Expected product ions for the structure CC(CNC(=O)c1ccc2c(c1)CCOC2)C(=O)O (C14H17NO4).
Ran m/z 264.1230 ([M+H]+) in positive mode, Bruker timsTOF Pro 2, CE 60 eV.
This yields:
|Mass|Relative intensity|
|:---|:---|
|77.0385|90|
|79.0530|16|
|102.0483|3|
|103.0547|100|
|105.0707|11|
|131.0486|3|
|133.0660|22|
|161.0606|11|
